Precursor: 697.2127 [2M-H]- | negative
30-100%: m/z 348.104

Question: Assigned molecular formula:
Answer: C16H19N3O4S
Question: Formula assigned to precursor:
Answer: C32H37N6O8S2-
Question: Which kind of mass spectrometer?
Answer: Bruker timsTOF Pro 2
Question: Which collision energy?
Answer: 20 eV
Question: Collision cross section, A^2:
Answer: 256.6
